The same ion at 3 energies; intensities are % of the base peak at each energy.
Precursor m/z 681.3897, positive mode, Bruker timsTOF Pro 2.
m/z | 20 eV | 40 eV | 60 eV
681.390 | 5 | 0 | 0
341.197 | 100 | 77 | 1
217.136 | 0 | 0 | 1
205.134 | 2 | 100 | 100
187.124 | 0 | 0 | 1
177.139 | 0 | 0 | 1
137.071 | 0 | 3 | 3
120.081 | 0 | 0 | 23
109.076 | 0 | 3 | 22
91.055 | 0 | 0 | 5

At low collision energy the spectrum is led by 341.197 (C19H25N4O2+); at high energy, 205.134 (C12H17N2O+) takes over.
ADDUCT: [2M+H]+
FRAGMENTS: 341.197 C19H25N4O2+, 205.134 C12H17N2O+, 120.081 C8H10N+, 109.076 C6H9N2+
FORMULA: C19H24N4O2
SMILES: Cc1n[nH]c(C)c1CC(=O)N(C)C1CCN(Cc2ccccc2)C1=O
